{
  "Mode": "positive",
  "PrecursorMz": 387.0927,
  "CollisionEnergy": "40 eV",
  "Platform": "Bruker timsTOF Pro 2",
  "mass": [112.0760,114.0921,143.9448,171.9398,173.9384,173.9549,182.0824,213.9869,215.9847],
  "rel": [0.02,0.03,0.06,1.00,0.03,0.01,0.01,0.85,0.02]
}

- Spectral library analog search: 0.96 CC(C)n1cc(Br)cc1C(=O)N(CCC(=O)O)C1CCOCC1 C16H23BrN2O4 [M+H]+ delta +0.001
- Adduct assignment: [M+H]+
- Which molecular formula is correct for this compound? C16H23BrN2O4
- Which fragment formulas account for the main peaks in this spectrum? 213.9869 C8H9BrNO+; 171.9398 C5H3BrNO+; 143.9448 C4H3BrN+
- Top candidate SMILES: CC(C)n1cc(Br)cc1C(=O)N(CCC(=O)O)CC1CCCO1
